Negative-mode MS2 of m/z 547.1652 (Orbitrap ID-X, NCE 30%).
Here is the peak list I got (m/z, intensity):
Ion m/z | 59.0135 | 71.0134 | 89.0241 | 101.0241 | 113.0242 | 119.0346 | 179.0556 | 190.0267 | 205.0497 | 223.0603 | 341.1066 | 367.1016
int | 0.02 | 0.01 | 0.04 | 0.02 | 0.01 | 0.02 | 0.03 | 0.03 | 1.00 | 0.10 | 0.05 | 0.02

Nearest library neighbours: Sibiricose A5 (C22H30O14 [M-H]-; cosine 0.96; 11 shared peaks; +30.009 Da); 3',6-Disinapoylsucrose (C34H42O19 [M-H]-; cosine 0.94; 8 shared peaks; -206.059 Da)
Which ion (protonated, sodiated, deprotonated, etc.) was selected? [M-H]-
Which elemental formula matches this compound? C23H32O15
Which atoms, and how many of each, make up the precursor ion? C23H31O15-
Functional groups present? ester; phenol; alcohol; methoxy; glycoside; benzene ring
Identify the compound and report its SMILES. COc1cc(C=CC(=O)OC2C(O)C(CO)OC2(CO)OC2OC(CO)C(O)C(O)C2O)cc(OC)c1O
Structure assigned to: Sibiricose A6
